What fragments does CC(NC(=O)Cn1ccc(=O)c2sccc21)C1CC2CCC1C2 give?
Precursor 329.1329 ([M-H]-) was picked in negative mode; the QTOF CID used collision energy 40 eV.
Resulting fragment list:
idx;mass/charge;Relative
1;82.9967;7
2;131.0379;15
3;132.0466;3
4;134.0054;12
5;136.0220;18
6;150.0018;22
7;163.0089;5
8;164.0176;100
